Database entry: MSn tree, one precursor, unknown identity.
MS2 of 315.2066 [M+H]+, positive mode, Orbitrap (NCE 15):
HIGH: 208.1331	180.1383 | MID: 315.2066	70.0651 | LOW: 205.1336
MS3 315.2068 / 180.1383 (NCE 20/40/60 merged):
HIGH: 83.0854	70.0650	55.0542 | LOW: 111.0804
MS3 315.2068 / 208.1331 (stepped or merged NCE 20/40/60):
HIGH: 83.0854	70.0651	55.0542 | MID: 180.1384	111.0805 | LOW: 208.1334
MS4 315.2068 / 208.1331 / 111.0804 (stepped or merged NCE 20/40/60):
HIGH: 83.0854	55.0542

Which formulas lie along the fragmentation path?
C19H27N2O2+, minus C8H9NO gives C11H18NO+
C19H27N2O2+, minus C7H9N gives C12H18NO2+, minus C5H7NO gives C7H11O+
1. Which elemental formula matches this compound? C19H26N2O2
2. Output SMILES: C1CCC(C(=O)NCc2ccccc2)N1C(=O)C1CCCCC1
